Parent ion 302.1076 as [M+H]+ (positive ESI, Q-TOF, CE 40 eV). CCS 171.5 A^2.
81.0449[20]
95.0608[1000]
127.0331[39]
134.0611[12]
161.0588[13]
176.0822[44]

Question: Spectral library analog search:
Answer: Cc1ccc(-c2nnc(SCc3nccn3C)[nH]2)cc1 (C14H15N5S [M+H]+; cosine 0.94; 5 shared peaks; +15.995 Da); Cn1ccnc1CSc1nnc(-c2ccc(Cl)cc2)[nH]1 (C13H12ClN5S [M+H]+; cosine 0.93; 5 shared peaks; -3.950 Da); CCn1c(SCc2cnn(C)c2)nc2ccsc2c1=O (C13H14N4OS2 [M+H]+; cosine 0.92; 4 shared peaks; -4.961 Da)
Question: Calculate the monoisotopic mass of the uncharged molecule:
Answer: 301.0997
Question: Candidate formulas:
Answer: C9H19NO10 (-1.9 ppm), C14H15N5OS (+2.0 ppm), C11H22ClFNO3P (-2.2 ppm), C19H12FN3 (-4.0 ppm), C8H17F2N5O3S (-5.6 ppm); 36 CHNOPSFCl formulas within 10 ppm
Question: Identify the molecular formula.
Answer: C14H15N5OS
Question: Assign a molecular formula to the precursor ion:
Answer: C14H16N5OS+
Question: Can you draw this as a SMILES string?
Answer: COc1ccc(-c2nnc(SCc3nccn3C)[nH]2)cc1
Question: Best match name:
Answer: 3-(4-methoxyphenyl)-5-{[(1-methyl-1H-imidazol-2-yl)methyl]sulfanyl}-4H-1,2,4-triazole
